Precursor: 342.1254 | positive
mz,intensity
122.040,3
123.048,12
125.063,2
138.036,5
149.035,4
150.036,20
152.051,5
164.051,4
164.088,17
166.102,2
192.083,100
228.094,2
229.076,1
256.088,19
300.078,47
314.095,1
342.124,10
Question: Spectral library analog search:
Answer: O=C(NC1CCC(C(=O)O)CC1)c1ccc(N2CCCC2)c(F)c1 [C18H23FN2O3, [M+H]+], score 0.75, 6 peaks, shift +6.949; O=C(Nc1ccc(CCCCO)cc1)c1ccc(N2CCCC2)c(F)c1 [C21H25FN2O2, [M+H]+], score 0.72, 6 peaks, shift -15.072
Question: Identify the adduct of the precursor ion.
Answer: [M+H]+
Question: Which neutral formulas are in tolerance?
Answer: C19H20NO3P (+0.1 ppm), C20H20ClNO2 (-0.4 ppm), C18H16FN3O3 (+1.6 ppm), C10H23N5O4S2 (-3.0 ppm), C9H19F4N3O6 (-8.4 ppm); 63 CHNOPSFCl formulas within 10 ppm
Question: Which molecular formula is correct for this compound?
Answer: C18H16FN3O3
Question: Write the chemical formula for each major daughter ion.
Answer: 300.078 C15H11FN3O3+, 256.088 C14H11FN3O+, 192.083 C11H11FNO+, 164.088 C10H11FN+, 152.051 C8H7FNO+, 150.036 C8H5FNO+, 138.036 C7H5FNO+, 123.048 C7H6FN+
Question: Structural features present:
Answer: amide, aniline nitrogen, benzene ring, pyrrolidine, aryl fluoride
Question: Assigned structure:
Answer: C1CCN(c2ccc(C(=O)Nc3ccc4oc(=O)[nH]c4c3)cc2F)C1
Question: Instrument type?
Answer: Bruker timsTOF Pro 2
Question: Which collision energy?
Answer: 40 eV
Question: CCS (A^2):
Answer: 192.4
